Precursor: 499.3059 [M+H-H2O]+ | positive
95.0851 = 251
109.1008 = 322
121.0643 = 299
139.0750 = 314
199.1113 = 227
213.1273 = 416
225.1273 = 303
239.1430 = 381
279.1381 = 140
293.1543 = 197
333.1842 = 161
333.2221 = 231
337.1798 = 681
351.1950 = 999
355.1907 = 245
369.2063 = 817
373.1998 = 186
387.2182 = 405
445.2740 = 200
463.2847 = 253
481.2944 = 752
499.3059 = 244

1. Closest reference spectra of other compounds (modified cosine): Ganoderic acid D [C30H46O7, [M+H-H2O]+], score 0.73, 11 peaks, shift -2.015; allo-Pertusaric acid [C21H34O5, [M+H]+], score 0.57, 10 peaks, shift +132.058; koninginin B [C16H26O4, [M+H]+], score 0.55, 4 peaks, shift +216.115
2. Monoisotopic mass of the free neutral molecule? 516.3087
3. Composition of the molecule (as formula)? C30H44O7
4. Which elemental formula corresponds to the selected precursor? C30H43O6+
5. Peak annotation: 481.2944 C30H41O5+; 387.2182 C23H31O5+; 369.2063 C23H29O4+; 351.1950 C23H27O3+; 337.1798 C22H25O3+; 239.1430 C17H19O+; 213.1273 C15H17O+; 109.1008 C8H13+
6. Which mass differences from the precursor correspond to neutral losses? H2O (water) to 481.2944
7. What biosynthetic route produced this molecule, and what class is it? Terpenoids / Triterpenoids
8. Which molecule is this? Ganoderic acid B
9. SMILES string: C1C(O)C2=C(C(=O)CC3(C)C(C(C)CC(=O)CC(C)C(=O)O)CC(=O)C23C)C2(C)CCC(O)C(C)(C)C12
10. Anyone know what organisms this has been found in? Ganoderma lucidum, Ganoderma sinense
11. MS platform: Orbitrap ID-X
12. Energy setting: NCE 30
